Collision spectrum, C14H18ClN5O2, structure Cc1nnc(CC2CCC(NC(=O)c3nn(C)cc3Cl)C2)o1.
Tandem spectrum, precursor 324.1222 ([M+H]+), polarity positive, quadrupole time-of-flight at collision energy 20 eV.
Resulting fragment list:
```
	99.0558, 21 C4H7N2O+
	143.0016, 135 C5H4ClN2O+
	160.0279, 72 C5H7ClN3O+
	165.1033, 999
	199.0388, 71
	306.1115, 42 C14H17ClN5O+
	324.1229, 938 C14H19ClN5O2+
```
